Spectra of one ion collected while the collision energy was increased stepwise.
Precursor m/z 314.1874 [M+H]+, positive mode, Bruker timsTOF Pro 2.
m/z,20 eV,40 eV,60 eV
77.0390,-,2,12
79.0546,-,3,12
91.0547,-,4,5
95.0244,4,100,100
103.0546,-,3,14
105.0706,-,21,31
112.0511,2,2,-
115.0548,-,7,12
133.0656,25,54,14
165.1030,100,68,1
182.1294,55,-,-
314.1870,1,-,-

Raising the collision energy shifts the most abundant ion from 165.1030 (C9H13N2O+) to 95.0244 (C4H3N2O+).
1. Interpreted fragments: 182.1294 C9H16N3O+; 165.1030 C9H13N2O+; 133.0656 C9H9O+; 115.0548 C9H7+; 105.0706 C8H9+; 103.0546 C8H7+; 95.0244 C4H3N2O+; 79.0546 C6H7+
2. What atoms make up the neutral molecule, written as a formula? C18H23N3O2
3. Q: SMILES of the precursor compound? CCC(CC)n1ccc(C(=O)NC2c3ccccc3CC2O)n1
4. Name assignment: N-[(1S,2R)-2-hydroxy-2,3-dihydro-1H-inden-1-yl]-1-(pentan-3-yl)-1H-pyrazole-3-carboxamide
